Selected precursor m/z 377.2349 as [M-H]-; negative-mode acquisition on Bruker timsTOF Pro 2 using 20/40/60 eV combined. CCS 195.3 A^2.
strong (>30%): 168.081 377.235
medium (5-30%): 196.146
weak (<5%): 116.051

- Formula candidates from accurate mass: C23H30N4O (+0.6 ppm), C18H30F4N4 (+4.0 ppm), C22H35ClN2O (-4.3 ppm), C15H31FN6O4 (+8.2 ppm), C21H40Cl2O (-9.1 ppm); 29 CHNOPSFCl formulas within 10 ppm
- Molecular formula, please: C23H30N4O
- What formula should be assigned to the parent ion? C23H29N4O-
- double_bond_equivalents: 11
- In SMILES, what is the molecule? O=C(CN1CC=C(c2c[nH]c3ccccc23)CC1)NC1CCN(C2CC2)CC1
